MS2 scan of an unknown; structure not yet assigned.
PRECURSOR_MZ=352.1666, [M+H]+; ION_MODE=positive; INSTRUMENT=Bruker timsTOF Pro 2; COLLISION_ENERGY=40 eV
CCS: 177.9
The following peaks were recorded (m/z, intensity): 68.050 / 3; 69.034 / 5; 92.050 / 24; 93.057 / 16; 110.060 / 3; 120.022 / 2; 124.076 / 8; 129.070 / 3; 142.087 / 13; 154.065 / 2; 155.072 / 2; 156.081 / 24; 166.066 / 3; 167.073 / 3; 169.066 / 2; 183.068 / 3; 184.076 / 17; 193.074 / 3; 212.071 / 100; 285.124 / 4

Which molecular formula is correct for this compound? C20H21N3O3
Tentative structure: O=C(NC1CN(C(=O)c2cccc(OCc3cccnc3)c2)C1)C1CC1
